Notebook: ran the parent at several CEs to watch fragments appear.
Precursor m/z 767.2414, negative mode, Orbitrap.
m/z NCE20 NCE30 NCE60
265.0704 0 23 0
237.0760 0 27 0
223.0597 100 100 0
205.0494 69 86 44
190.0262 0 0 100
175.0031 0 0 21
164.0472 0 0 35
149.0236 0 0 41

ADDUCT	[M-H]-
FRAGMENTS	265.0704 C13H13O6-; 237.0760 C12H13O5-; 205.0494 C11H9O4-; 190.0262 C10H6O4-; 164.0472 C9H8O3-; 149.0236 C8H5O3-
FORMULA	C35H44O19
NP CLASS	Shikimates and Phenylpropanoids / Lignans
NAME	Tenuifoliside C
SMILES	C1(OC2(CO)OC(CO)C(O)C2OC(=O)C=Cc2cc(OC)c(OC)c(OC)c2)OC(COC(=O)C=Cc2cc(OC)c(O)c(OC)c2)C(O)C(O)C1O
MAIN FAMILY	Polygalaceae
